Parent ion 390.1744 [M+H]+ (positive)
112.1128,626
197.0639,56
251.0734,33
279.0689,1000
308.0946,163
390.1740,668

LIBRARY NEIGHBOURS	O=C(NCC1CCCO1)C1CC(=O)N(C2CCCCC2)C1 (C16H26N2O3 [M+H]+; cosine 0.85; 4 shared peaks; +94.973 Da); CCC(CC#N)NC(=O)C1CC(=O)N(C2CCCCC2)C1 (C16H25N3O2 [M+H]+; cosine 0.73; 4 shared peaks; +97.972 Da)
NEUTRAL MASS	389.1663
CANDIDATE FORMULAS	C19H21F2N5O2 (+2.0 ppm), C15H32FNO5S2 (-8.9 ppm), C13H26F3N5O3S (-9.6 ppm); 87 CHNOPSFCl formulas within 10 ppm
FORMULA	C19H21F2N5O2
FRAGMENTS	308.0946 C16H11FN5O+, 279.0689 C12H9F2N4O2+, 251.0734 C11H9F2N4O+, 197.0639 C8H7F2N4+, 112.1128 C7H14N+
SMILES	O=C(Nc1nc(-c2c(F)cccc2F)n[nH]1)C1CC(=O)N(C2CCCCC2)C1
INSTRUMENT	Bruker timsTOF Pro 2
COLLISION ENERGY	20 eV
CCS	195.3
